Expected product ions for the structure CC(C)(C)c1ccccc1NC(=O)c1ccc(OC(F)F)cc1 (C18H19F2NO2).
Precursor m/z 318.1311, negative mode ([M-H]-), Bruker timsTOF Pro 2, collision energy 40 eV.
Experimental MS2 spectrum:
- above 30% of base peak: 143.032
- 5-30%: 318.131 / 123.025 / 75.024
- below 5%: 66.999 / 95.030 / 93.035
